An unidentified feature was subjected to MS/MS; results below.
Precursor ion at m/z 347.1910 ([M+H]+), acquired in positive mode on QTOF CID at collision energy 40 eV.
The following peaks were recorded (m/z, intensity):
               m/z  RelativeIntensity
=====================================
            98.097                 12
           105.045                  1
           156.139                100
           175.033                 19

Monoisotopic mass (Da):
346.1827
Which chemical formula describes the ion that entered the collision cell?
C18H27N4OS+
Dominant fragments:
175.033 C9H7N2S+; 156.139 C9H18NO+; 98.097 C6H12N+
Which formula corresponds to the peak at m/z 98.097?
C6H12N+
What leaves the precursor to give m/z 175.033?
C9H20N2O
From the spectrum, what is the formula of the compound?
C18H26N4OS
Rings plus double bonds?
8
Which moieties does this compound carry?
alcohol, secondary amine, tertiary amine, pyridine, piperidine, thiazole
Best-matching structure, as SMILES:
n1c(CNCC2CCN(CC(C)O)CC2)csc1-c1ccccn1
